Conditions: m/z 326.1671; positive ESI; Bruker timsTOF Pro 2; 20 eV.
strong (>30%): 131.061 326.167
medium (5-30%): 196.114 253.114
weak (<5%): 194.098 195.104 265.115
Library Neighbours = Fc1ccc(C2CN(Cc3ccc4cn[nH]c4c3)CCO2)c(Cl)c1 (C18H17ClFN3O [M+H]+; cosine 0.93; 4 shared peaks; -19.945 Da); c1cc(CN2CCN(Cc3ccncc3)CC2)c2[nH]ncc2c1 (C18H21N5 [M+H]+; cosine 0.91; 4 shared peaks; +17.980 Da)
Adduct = [M+H]+
Formula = C19H20FN3O
Fragments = 196.114 C11H15FNO+, 131.061 C8H7N2+
Smiles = Cc1cc(C2CN(Cc3ccc4cn[nH]c4c3)CCO2)ccc1F
